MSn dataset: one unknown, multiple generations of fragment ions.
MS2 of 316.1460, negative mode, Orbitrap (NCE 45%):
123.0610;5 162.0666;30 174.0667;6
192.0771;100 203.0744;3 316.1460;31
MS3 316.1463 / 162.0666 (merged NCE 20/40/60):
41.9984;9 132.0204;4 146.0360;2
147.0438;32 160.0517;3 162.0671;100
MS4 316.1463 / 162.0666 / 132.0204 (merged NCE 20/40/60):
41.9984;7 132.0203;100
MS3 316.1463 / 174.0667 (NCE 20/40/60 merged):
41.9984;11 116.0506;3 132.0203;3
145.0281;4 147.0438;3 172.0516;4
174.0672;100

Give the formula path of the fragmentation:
C17H19FN3O2-, minus C9H11FO gives C8H8N3O-, minus C2H6 gives C6H2N3O-
C17H19FN3O2-, minus C8H11FO gives C9H8N3O-
adduct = [M-H]-
formula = C17H20FN3O2
smiles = Cc1cc(C(=O)Nc2cc(C3CCOCC3)[nH]n2)cc(C)c1F
